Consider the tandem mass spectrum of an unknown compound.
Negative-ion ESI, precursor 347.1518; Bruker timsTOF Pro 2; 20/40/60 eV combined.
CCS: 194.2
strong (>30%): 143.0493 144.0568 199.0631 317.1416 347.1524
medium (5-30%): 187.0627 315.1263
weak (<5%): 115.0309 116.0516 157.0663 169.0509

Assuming [M-H]-, what neutral mass results? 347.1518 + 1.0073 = 348.1591 Da.
We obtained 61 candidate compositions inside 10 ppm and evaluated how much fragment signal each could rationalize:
C13H25F4N2O2P +0.3 ppm, 98%
C20H20N4O2 +1.3 ppm, 99%
C17H21FN4O3 -2.0 ppm, 99%
C13H17FN10O +5.7 ppm, 99%
Fragment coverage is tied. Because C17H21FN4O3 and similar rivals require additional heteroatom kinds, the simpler C20H20N4O2 is chosen (+1.3 ppm; RDBE 13).
So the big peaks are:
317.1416 C19H17N4O-, loss of formaldehyde (CH2O)
315.1263 C19H15N4O-, loss of CH4O
199.0631 C10H7N4O-, loss of C10H12O
187.0627 C9H7N4O-, loss of C11H12O
144.0568 C8H6N3-, loss of C12H13NO2
143.0493 C10H7O-, loss of C10H12N4O
Identified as c1(-c2ncn[nH]2)ccc(C(=O)N2CCC(CO)(c3ccccc3)C2)cc1 (molecular formula C20H20N4O2).
